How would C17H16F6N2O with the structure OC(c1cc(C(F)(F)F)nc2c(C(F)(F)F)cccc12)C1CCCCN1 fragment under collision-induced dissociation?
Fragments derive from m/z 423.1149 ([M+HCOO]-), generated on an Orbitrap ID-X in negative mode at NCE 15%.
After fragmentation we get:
data = {44.9977: 1.000, 294.0346: 0.280, 377.1082: 0.145, 423.1149: 0.059}
